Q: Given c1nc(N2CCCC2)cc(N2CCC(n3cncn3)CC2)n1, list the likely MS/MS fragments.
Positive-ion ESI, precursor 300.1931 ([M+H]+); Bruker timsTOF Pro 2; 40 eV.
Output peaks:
300.194; 2 = C15H22N7+,
231.161; 44 = C13H19N4+,
203.130; 12 = C11H15N4+,
177.114; 100 = C9H13N4+,
121.077; 3 = C7H9N2+
